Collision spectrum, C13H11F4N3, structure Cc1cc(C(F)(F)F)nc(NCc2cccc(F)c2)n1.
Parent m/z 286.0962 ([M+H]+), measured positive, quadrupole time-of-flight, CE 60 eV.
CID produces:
Low abundance	89.040
Abundant	83.030, 109.045
